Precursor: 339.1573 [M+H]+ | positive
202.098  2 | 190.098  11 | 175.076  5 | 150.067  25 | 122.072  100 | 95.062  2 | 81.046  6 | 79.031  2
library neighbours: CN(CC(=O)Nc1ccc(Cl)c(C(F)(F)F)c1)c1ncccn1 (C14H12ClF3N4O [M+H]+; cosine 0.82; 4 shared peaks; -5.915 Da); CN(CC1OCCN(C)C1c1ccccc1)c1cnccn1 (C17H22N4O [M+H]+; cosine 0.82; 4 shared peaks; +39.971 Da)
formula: C17H18N6O2
fragments: 190.098 C10H12N3O+; 150.067 C7H8N3O+; 122.072 C6H8N3+; 81.046 C4H5N2+
smiles: n1[nH]c(NC(=O)CN(C)c2cnccn2)cc1-c1ccccc1OC
instrument: Bruker timsTOF Pro 2
collision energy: 40 eV
ccs: 184.4
